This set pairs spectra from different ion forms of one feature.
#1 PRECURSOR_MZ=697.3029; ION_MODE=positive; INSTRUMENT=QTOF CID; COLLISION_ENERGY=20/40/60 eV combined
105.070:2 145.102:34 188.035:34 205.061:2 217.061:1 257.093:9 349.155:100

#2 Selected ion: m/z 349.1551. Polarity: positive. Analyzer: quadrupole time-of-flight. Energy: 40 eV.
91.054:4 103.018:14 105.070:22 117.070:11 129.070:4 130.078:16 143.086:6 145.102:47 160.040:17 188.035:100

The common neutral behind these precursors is 348.1478 from 697.3029 as [2M+H]+, 348.1478 from 349.1551 as [M+H]+.
formula	C21H20N2O3
fragments	from the [2M+H]+ precursor, 349.155 C21H21N2O3+, 257.093 C14H13N2O3+, 188.035 C10H6NO3+, 145.102 C11H13+
smiles	Cc1ccc(C2CCCN2C(=O)c2ccc3c(c2)C(=O)N(C)C3=O)cc1
